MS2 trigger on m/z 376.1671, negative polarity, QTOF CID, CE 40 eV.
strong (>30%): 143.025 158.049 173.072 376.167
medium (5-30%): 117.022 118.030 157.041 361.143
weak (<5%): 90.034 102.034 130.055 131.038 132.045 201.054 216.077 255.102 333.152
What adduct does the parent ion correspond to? [M-H]-
What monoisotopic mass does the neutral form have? 377.1739
Formula, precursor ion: C22H22N3O3-
Give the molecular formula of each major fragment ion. 361.143 C21H19N3O3-; 173.072 C10H9N2O-; 158.049 C9H6N2O-; 157.041 C9H5N2O-; 130.055 C8H6N2-
Neutral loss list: CH3 (a methyl radical) to 361.143
Give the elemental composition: C22H23N3O3
Count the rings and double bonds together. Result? 13
SMILES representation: COc1cccc(-c2cc(C(=O)NCC3CCOC3c3ccccc3)[nH]n2)c1
Common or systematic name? 3-(3-methoxyphenyl)-N-{[(2R,3S)-2-phenyloxolan-3-yl]methyl}-1H-pyrazole-5-carboxamide
